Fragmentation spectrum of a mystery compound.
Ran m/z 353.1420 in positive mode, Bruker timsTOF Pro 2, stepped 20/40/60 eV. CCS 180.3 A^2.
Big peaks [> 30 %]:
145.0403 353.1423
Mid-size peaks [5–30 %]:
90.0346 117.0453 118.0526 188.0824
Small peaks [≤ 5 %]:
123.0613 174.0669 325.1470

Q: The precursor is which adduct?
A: [M+H]+
Q: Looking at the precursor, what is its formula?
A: C19H18FN4O2+
Q: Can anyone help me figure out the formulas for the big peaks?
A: 118.0526 C7H6N2+; 117.0453 C7H5N2+
Q: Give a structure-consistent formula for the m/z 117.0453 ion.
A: C7H5N2+
Q: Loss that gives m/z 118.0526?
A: C12H12FN2O2
Q: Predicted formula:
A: C19H17FN4O2
Q: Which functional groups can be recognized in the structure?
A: amide, lactam, benzene ring, pyridine, piperazine, imidazole, aryl fluoride
Q: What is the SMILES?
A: c12cc(C(=O)N3CCNC(=O)C3c3ccc(F)cc3C)ccn1ccn2
